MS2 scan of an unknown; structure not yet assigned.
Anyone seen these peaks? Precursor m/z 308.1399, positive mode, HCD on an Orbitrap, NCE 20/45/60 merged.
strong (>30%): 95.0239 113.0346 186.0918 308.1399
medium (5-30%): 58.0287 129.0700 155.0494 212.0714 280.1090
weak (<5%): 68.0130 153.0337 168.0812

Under [M+H]+, neutral M equals 308.1399 - 1.0073 = 307.1326 Da.
Searched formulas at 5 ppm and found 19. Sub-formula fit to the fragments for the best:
C9H19FN7O2P +1.4 ppm, 100%
C18H17N3O2 +1.8 ppm, 100%
C8H15F2N9O2 +3.1 ppm, 100%
Equal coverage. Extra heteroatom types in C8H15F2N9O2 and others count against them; C18H17N3O2 stands (+1.8 ppm, RDBE 12).
Proposed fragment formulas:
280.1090 C16H14N3O2+, loss of ethylene (C2H4)
212.0714 C13H10NO2+, loss of C5H8N2
186.0918 C12H12NO+, loss of C6H6N2O
155.0494 C11H7O+, loss of C7H11N3O
129.0700 C10H9+, loss of C8H9N3O2
95.0239 C4H3N2O+, loss of C14H15NO
58.0287 C2H4NO+, loss of C16H14N2O
Output: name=Orteronel; formula=C18H17N3O2; smiles=CNC(=O)c1ccc2cc(C3(O)CCn4cncc43)ccc2c1
